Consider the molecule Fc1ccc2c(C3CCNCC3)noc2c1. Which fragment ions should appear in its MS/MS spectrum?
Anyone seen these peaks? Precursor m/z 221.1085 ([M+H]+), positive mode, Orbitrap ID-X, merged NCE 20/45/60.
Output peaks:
strong (>30%): 221.1085 [C12H14FN2O+]
medium (5-30%): 178.0661 [C10H9FNO+] 95.0726 94.0648 84.0804 [C5H10N+] 82.0648 [C5H8N+] 56.0492 [C3H6N+] 55.0540 [C4H7+]
